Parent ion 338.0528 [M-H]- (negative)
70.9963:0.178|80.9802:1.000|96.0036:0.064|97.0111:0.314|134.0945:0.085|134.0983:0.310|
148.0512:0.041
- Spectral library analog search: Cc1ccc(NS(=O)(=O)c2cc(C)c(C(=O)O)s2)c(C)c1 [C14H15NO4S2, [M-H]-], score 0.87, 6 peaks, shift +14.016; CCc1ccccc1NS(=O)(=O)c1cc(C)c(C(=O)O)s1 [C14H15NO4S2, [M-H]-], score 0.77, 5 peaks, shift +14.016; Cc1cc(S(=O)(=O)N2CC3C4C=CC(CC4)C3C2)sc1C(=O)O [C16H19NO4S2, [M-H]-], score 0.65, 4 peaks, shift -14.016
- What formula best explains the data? C15H17NO4S2
- Major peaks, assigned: 134.0983 C9H12N-; 97.0111 C5H5S-; 80.9802 C4HS-
- What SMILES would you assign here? Cc1cc(S(=O)(=O)N(C)c2cccc(C)c2C)sc1C(=O)O
- What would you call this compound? 5-[(2,3-dimethylphenyl)(methyl)sulfamoyl]-3-methylthiophene-2-carboxylic acid
- MS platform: Bruker timsTOF Pro 2
- Collision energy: 60 eV
- CCS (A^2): 250.6
